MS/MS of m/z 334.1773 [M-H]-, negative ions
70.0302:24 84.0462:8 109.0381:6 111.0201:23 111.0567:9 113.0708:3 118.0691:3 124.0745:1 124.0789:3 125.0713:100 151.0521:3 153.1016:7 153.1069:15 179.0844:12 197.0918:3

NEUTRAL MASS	335.1845
FORMULA	C17H25N3O4
FRAGMENTS	197.0918 C9H13N2O3-; 179.0844 C9H11N2O2-; 153.1016 C8H13N2O-; 125.0713 C6H9N2O-; 124.0789 C7H10NO-; 111.0567 C5H7N2O-; 84.0462 C4H6NO-; 70.0302 C3H4NO-
SMILES	CCc1noc(CC)c1CNC(=O)C1CCC(C(=O)O)N1C1CC1
INSTRUMENT	Bruker timsTOF Pro 2
COLLISION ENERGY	60 eV
CCS	180.3
